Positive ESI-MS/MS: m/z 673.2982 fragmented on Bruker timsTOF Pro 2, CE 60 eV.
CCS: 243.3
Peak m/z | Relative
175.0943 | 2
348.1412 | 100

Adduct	[2M+Na]+
Neutral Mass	325.1539
Formula	C17H19N5O2
